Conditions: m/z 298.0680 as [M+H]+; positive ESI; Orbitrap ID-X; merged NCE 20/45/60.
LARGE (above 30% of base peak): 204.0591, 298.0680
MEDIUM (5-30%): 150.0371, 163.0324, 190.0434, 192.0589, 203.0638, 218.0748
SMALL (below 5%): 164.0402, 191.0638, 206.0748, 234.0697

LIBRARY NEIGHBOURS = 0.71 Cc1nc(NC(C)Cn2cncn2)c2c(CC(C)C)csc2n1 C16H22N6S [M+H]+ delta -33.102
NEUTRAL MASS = 297.0606
FORMULA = C12H15N3O2S2
SMILES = Cc1nc(N2CC(S(C)(=O)=O)C2)c2c(C)csc2n1
